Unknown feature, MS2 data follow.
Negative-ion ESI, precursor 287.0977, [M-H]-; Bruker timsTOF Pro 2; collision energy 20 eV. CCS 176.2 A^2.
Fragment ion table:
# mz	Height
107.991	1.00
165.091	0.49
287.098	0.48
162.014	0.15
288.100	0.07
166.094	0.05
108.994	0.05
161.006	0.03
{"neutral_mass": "288.1045", "precursor_ion": "C14H15N4OS-", "fragments": "165.091 C8H11N3O-; 162.014 C7H4N3S-; 107.991 C5H2NS-", "formula": "C14H16N4OS", "rdbe": "9", "groups": "aniline nitrogen; nitrile; thiophene", "smiles": "N#Cc1csc(CNc2nnc(C3CCCCC3)o2)c1"}
